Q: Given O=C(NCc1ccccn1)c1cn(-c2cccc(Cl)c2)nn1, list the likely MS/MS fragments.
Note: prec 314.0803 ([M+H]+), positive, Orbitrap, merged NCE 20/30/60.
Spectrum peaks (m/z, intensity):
MZ=65.0383|INT=235
MZ=92.0491|INT=257 "C6H6N+"
MZ=93.0569|INT=999 "C6H7N+"
MZ=110.0597|INT=844
MZ=119.0600|INT=221 "C7H7N2+"
MZ=241.0526|INT=176
MZ=286.0743|INT=476
MZ=314.0801|INT=379 "C15H13ClN5O+"
